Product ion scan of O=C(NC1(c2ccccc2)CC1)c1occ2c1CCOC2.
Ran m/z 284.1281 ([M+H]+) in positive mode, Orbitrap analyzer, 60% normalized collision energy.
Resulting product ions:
BEGIN PEAKS
65.038 [57]
93.033 [26]
121.028 [100]
151.039 [26]
END PEAKS
